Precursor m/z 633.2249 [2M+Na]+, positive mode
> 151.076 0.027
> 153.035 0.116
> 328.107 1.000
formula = C15H16FN3O3
fragments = 328.107 C15H16FN3NaO3+, 153.035 C8H6FO2+
smiles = COc1ccc(C(=O)N2CCCC2c2noc(C)n2)c(F)c1
instrument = Bruker timsTOF Pro 2
collision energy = 20/40/60 eV combined
ccs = 247.3
